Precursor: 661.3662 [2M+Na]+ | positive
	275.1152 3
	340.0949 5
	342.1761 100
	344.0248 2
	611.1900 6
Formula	C17H25N3O3
Precursor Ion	C34H50N6NaO6+
Name	1-{[2-(cyclopentyloxy)pyridin-4-yl]methyl}-3-[(oxolan-2-yl)methyl]urea
Smiles	O=C(NCc1ccnc(OC2CCCC2)c1)NCC1CCCO1
Instrument	Bruker timsTOF Pro 2
Collision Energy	20/40/60 eV combined
